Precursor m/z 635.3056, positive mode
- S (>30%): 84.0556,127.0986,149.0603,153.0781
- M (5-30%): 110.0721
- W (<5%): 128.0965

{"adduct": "[2M+H]+", "neutral_mass": "317.1488", "formula": "C15H19N5O3", "fragments": "153.0781 C6H9N4O+; 149.0603 C9H9O2+; 127.0986 C5H11N4+; 110.0721 C5H8N3+; 84.0556 C3H6N3+", "smiles": "CC(NC(=O)NCc1ccc2c(c1)OCCO2)c1nncn1C", "instrument": "Bruker timsTOF Pro 2", "collision_energy": "60 eV", "ccs": "237.6"}
